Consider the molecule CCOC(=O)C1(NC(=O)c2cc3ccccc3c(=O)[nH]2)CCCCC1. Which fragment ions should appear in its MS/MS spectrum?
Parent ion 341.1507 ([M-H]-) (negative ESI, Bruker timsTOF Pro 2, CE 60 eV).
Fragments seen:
strong (>30%): 144.0454 [C9H6NO-]
medium (5-30%): 116.0509 [C8H6N-] 169.0405 [C10H5N2O-]
Collision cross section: 188.0
